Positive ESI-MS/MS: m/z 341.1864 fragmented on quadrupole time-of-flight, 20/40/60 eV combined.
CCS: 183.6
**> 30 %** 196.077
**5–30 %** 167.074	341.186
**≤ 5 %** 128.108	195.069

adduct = [M+H]+
formula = C20H24N2O3
fragments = 196.077 C13H10NO+, 195.069 C13H9NO+, 167.074 C12H9N+
groups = amide; alcohol; aniline nitrogen; benzene ring
smiles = O=C(NCC1(CCO)CCOC1)c1ccccc1Nc1ccccc1
name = N-{[3-(2-hydroxyethyl)oxolan-3-yl]methyl}-2-(phenylamino)benzamide
